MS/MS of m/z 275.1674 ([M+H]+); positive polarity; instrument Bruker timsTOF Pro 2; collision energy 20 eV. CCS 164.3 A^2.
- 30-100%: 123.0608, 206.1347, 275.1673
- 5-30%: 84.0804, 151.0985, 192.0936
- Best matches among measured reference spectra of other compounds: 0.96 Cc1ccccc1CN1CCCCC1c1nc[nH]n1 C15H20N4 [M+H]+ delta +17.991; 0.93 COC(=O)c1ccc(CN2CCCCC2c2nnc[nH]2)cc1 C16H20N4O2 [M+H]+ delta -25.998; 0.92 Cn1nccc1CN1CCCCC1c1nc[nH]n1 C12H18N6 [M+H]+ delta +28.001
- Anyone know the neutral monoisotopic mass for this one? 274.1594
- Top-ranked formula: C15H19FN4
- Main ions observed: 206.1347 C13H17FN+; 151.0985 C7H11N4+; 123.0608 C8H8F+; 84.0804 C5H10N+
- What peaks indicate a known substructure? 84.0804 = tetrahydropyridinium (piperidine type)
- Best-matching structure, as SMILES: Cc1cc(CN2CCCCC2c2nnc[nH]2)ccc1F
